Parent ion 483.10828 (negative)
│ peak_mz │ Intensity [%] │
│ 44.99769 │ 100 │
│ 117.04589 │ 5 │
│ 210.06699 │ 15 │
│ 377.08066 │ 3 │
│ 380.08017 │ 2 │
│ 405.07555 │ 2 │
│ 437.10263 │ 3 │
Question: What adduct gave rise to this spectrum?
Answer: [M+HCOO]-
Question: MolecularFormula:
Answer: C22H19ClN4O4
Question: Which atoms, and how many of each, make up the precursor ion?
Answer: C23H20ClN4O6-
Question: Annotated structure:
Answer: COc1cc(CNc2cccc(-c3nc4ncccc4o3)c2)cc(Cl)c1OCC(N)=O
Question: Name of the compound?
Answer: 2-{2-chloro-6-methoxy-4-[(3-[1,3]oxazolo[4,5-b]pyridin-2-ylanilino)methyl]phenoxy}acetamide
Question: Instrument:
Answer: Orbitrap ID-X, MSn scans merged into one pseudo-MS2
Question: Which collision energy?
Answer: merged NCE 15/20/40/60
